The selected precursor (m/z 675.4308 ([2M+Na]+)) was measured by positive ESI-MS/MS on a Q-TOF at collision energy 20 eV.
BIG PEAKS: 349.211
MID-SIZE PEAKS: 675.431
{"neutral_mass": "326.2206", "formula": "C17H30N2O4"}
